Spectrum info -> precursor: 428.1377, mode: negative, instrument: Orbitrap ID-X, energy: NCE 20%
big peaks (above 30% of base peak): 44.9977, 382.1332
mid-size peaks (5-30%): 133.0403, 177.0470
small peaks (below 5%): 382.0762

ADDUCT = [M+HCOO]-
CANDIDATE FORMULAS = C13H23ClF5N3O2 (-1.0 ppm), C21H22ClN3O2 (-1.5 ppm), C14H18F5N5O2 (+3.7 ppm); 49 CHNOPSFCl formulas within 5 ppm
FORMULA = C21H22ClN3O2
SMILES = O=C(NCCn1cc(-c2ccco2)cn1)C1(c2ccc(Cl)cc2)CCCC1
